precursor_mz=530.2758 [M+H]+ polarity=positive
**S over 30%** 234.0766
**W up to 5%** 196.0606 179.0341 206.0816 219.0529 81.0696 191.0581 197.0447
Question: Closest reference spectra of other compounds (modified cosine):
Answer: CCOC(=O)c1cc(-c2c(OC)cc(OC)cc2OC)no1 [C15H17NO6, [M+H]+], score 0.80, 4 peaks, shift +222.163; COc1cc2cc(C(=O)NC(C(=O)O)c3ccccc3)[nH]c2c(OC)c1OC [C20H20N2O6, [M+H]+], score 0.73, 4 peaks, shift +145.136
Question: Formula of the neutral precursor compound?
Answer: C29H39NO8
Question: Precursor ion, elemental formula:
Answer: C29H40NO8+
Question: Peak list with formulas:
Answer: 234.0766 C12H12NO4+; 206.0816 C11H12NO3+; 196.0606 C9H10NO4+; 179.0341 C9H7O4+
Question: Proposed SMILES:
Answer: COc1cc2c(c(O)c1OCC=C(C)CCC=C(C)CCC=C(C)C)CN(C(CCC(=O)O)C(=O)O)C2=O
Question: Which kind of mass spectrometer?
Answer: Orbitrap ID-X
Question: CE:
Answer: NCE 60%
